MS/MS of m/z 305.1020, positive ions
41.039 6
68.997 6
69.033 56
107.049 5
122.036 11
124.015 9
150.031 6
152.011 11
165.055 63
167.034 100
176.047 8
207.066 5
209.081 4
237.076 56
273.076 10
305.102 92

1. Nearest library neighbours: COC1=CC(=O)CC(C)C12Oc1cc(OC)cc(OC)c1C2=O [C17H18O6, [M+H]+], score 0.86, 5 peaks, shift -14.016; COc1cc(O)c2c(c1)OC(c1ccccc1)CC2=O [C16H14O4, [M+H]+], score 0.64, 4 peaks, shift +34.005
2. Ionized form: [M+H]+
3. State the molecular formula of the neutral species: C16H16O6
4. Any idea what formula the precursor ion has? C16H17O6+
5. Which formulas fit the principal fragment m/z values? 273.076 C15H13O5+, 237.076 C12H13O5+, 167.034 C8H7O4+, 165.055 C9H9O3+, 152.011 C7H4O4+, 124.015 C6H4O3+, 122.036 C7H6O2+, 69.033 C4H5O+
6. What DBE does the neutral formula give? 9
7. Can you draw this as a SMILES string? COC1=CC(=O)CC(C)C12Oc1cc(OC)cc(O)c1C2=O
8. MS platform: Orbitrap ID-X
9. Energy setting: NCE 20/30/60 merged
